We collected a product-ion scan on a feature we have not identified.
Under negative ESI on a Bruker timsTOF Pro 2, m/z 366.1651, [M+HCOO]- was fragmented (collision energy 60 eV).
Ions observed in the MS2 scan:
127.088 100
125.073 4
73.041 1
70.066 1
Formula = C14H22F3N3O2
Smiles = O=C(CNC(=O)NC1CCC(C(F)(F)F)CC1)NCC1CC1
